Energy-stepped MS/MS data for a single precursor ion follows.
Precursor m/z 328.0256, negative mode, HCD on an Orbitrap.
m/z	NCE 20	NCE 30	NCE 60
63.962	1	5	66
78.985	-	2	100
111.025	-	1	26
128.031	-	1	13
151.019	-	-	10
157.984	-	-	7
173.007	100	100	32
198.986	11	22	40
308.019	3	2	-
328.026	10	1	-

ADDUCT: [M-H]-
FRAGMENTS: 128.031 C6H4F2N-; 78.985 CH3O2S-; 63.962 O2S-
FORMULA: C14H10F3NO3S
SMILES: O=C(CS(=O)(=O)c1ccc(F)cc1)Nc1ccc(F)cc1F
